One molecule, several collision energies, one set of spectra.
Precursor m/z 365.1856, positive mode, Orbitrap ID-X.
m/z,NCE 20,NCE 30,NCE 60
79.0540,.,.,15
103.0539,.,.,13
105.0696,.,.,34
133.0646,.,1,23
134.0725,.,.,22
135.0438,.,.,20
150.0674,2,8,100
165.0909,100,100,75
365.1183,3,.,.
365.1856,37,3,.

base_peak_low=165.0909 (C10H13O2+); base_peak_high=150.0674 (C9H10O2+)
adduct: [M+H]+
fragments: 165.0909 C10H13O2+, 150.0674 C9H10O2+, 135.0438 C8H7O2+, 134.0725 C9H10O+, 133.0646 C9H9O+, 105.0696 C8H9+, 103.0539 C8H7+, 79.0540 C6H7+
formula: C22H24N2O3
smiles: n1c(C)n(CCc2ccc(OC)c(OC)c2)c(C)c(-c2ccccc2)c1=O
